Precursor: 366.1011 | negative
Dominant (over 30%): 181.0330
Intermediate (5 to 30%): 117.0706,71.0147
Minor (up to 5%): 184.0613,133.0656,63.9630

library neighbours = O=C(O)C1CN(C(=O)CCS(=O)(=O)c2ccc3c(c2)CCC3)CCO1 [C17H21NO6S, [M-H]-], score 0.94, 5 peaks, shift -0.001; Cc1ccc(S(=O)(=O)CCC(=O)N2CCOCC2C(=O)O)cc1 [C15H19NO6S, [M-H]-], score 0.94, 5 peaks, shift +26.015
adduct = [M-H]-
formula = C17H21NO6S
precursor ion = C17H20NO6S-
fragments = 181.0330 C9H9O2S-, 117.0706 C9H9-, 71.0147 C3H3O2-
smiles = O=C(O)C1COCCN1C(=O)CCS(=O)(=O)c1ccc2c(c1)CCC2
instrument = Bruker timsTOF Pro 2
collision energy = 40 eV
ccs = 177.7
